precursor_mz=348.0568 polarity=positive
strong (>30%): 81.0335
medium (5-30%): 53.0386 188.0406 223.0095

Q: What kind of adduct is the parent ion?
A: [M+H]+
Q: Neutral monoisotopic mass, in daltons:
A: 347.0495
Q: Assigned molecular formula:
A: C16H14ClN3O2S
Q: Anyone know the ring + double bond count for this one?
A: 11
Q: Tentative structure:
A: O=C(Cc1csc(Nc2cccc(Cl)c2)n1)NCc1ccco1
Q: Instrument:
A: Orbitrap ID-X
Q: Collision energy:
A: NCE 60%
